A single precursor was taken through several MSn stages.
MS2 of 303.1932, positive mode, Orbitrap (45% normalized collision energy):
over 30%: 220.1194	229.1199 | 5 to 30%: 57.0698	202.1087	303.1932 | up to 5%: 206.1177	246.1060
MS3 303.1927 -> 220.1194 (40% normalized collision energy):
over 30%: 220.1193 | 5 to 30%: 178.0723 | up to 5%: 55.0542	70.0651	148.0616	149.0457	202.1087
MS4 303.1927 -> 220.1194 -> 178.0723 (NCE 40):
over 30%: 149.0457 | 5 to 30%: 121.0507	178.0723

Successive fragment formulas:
C15H23N6O+ -(C5H9N)-> C10H14N5O+ -(C3H6)-> C7H8N5O+
The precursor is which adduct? [M+H]+
Best-fit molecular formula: C15H22N6O
Tentative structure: CC(C)CNC(=O)c1nc(N2CCCC2)c2cnn(C)c2n1
